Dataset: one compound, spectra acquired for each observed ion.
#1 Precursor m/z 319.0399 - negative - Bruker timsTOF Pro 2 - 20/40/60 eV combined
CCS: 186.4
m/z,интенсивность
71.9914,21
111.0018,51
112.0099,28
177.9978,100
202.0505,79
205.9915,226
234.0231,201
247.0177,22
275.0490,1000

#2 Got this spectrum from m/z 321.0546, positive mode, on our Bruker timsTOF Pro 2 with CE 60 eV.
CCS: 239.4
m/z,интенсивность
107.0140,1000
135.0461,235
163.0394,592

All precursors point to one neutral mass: 320.0472 from 319.0399 as [M-H]-; 320.0473 from 321.0546 as [M+H]+.
Provide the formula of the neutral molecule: C14H12N2O5S
Label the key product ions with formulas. from the [M+H]+ precursor, 163.0394 C9H7O3+, 107.0140 C6H3O2+
Please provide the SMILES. O=C(NCc1nc(C(=O)O)cs1)c1ccc2c(c1)OCCO2
